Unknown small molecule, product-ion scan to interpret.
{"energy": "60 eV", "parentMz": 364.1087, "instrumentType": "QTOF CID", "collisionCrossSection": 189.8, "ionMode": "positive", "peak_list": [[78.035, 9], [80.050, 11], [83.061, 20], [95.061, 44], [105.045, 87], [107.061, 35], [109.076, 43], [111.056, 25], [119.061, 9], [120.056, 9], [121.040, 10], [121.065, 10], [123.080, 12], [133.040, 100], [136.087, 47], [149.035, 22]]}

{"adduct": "[M+H]+", "neutral_mass": "363.1001", "formula": "C15H17N5O4S", "groups": "sulfonamide; benzene ring; morpholine; imidazole; pyrazole", "smiles": "Cn1cc(C2CN(S(=O)(=O)c3ccc4[nH]c(=O)[nH]c4c3)CCO2)cn1", "name": "5-{[2-(1-methyl-1H-pyrazol-4-yl)morpholin-4-yl]sulfonyl}-2,3-dihydro-1H-1,3-benzodiazol-2-one"}
